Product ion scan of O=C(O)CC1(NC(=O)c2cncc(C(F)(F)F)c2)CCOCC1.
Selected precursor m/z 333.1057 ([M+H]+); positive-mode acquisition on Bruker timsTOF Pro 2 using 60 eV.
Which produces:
79.0422 30
98.0409 23
101.0205 100
121.0265 21
126.0156 33
128.0315 197
146.0221 408
148.0379 999
164.0325 60
174.0171 52
191.0435 316
